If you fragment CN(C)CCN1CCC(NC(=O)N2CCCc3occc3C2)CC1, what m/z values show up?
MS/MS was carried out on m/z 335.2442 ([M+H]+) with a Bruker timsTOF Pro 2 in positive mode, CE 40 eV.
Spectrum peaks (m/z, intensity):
strong (>30%): 153.103 [C8H13N2O+]
medium (5-30%): 72.081 [C4H10N+] 290.187 [C16H24N3O2+]
weak (<5%): 110.097 [C7H12N+] 136.076 [C8H10NO+] 164.071 [C9H10NO2+] 247.144 [C14H19N2O2+]
CCS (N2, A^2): 179.7
